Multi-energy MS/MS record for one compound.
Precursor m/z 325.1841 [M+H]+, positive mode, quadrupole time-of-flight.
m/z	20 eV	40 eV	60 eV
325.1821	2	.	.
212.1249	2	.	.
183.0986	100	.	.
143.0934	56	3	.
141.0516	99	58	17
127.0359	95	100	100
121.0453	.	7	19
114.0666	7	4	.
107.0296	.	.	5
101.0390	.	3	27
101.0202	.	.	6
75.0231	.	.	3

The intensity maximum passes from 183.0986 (C11H13F2+) at low energy to 127.0359 (C7H5F2+) at high energy.
{"fragments": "183.0986 C11H13F2+; 143.0934 C5H11N4O+; 141.0516 C8H7F2+; 127.0359 C7H5F2+", "formula": "C16H22F2N4O", "smiles": "CN(C)c1noc(CNC(c2ccc(F)cc2F)C(C)(C)C)n1"}
